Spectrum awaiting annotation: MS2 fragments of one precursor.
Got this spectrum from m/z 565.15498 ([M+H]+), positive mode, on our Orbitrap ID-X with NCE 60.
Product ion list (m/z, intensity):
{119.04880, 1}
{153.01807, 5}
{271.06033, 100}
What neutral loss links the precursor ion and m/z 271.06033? C11H18O9. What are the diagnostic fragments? 153.01807 = flavonoid A-ring RDA ion (1,3A+). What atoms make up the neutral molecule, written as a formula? C26H28O14. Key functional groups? phenol; alcohol; glycoside; benzene ring. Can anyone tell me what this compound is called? apiin. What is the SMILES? O=c1cc(-c2ccc(O)cc2)oc2cc(OC3OC(CO)C(O)C(O)C3OC3OCC(O)(CO)C3O)cc(O)c12. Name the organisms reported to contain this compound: Petroselinum crispum, Linum salsoloides, among others.
